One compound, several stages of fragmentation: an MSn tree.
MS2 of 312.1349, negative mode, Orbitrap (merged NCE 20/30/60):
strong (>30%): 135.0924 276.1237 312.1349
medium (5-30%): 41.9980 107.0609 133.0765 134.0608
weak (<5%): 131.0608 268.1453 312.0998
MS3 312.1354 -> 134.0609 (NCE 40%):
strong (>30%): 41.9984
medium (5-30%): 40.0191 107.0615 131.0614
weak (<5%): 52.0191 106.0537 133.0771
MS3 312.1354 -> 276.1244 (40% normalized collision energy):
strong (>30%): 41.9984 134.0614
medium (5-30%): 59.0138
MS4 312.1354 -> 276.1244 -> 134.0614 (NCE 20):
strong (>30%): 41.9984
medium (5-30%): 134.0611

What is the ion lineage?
C17H18N3O3- -(C9H10N2O2)-> C8H8NO-
1. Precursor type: [M-H]-
2. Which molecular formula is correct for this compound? C17H19N3O3
3. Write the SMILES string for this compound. C(NC(=O)Cc1cn2c(n1)CCCC2)c1ccc(C(=O)O)cc1
